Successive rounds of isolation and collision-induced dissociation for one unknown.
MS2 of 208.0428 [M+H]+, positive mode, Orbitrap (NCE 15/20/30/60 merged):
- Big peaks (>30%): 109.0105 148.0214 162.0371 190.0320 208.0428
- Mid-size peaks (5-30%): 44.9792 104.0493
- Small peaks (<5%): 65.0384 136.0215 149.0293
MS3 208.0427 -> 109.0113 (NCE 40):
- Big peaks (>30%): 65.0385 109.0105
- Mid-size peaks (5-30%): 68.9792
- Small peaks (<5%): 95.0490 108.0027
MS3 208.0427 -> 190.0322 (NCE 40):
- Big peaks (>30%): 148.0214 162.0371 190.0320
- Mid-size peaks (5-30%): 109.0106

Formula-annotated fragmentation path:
C10H10NO2S+ -(H2O)-> C10H8NOS+
Deduce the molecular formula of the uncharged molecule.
C10H9NO2S
Can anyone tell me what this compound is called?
3-(1,3-benzothiazol-2-yl)propanoic acid
Canonical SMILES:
O=C(O)CCc1nc2ccccc2s1
